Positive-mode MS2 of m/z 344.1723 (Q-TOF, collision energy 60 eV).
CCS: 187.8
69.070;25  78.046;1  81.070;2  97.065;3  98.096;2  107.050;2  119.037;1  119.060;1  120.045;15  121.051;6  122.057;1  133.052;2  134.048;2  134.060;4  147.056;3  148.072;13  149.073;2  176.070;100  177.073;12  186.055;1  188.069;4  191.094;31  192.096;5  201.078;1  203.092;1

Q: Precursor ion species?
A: [M+H]+
Q: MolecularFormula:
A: C17H21N5O3
Q: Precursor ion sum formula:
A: C17H22N5O3+
Q: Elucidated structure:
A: COc1ccccc1-c1nnc(NC(=O)CNC(=O)C2CCCC2)[nH]1
